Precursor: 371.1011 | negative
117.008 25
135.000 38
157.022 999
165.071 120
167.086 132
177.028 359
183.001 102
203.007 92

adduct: [M-H]-
neutral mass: 372.1086
formula: C20H15F3N2O2
fragments: 183.001 C7HF2N2O2-; 177.028 C6H4F3N2O-; 167.086 C13H11-; 165.071 C13H9-; 157.022 C6H3F2N2O-
smiles: O=C(Nc1cc(C(F)(F)F)c[nH]c1=O)C(c1ccccc1)c1ccccc1
instrument: Bruker timsTOF Pro 2
collision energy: 60 eV
ccs: 200.5
